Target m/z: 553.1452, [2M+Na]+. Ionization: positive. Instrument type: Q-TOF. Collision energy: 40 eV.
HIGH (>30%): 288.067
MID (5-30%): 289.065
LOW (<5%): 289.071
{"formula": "C13H15NO3S", "fragments": "288.067 C13H15NNaO3S+"}
